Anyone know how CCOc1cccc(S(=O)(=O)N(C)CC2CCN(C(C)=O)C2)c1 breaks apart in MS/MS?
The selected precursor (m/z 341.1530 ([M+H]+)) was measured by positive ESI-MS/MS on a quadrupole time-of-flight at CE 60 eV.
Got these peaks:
Mz 68.050 Int 179
Mz 70.066 Int 111
Mz 72.045 Int 37
Mz 77.039 Int 542
Mz 80.050 Int 35
Mz 82.066 Int 704
Mz 83.073 Int 356
Mz 84.081 Int 999
Mz 91.055 Int 485
Mz 92.026 Int 126
Mz 93.034 Int 58
Mz 93.070 Int 47
Mz 94.066 Int 31
Mz 96.082 Int 187
Mz 103.055 Int 113
Mz 105.070 Int 33
Mz 112.076 Int 630
Mz 113.085 Int 48
Mz 121.066 Int 857
Mz 139.076 Int 33
CCS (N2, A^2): 179.1
